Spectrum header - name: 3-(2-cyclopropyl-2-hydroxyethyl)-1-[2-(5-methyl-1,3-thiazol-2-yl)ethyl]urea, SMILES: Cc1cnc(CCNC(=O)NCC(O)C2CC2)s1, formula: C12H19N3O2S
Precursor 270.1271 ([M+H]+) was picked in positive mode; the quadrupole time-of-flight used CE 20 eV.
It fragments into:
over 30%:
169.0438
5 to 30%:
143.0645 126.0380 127.0872 84.0813 171.0395 252.1171 102.0919
